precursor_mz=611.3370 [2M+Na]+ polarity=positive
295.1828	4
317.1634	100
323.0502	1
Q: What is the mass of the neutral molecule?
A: 294.1732
Q: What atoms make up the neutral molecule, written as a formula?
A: C19H22N2O
Q: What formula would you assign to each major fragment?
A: 317.1634 C19H22N2NaO+
Q: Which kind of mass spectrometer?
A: Bruker timsTOF Pro 2
Q: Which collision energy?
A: 20 eV
Q: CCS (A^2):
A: 254.3
